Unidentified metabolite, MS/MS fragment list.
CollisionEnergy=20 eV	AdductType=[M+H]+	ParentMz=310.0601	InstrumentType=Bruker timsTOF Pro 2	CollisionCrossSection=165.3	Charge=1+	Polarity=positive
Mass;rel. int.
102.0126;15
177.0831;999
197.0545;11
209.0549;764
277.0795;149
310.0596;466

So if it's [M+H]+, the molecule itself is 310.0601 - 1.0073 = 309.0528 Da.
Elemental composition C12H12FN5S2 (+3.3 ppm, RDBE 9), picked from 67 formulas within 10 ppm.
With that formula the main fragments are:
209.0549 C10H10FN2S+, loss of C2H3N3S
177.0831 C10H10FN2+, loss of C2H3N3S2
Formula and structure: C12H12FN5S2; CCn1c(CSc2nnc(N)s2)nc2c(F)cccc21
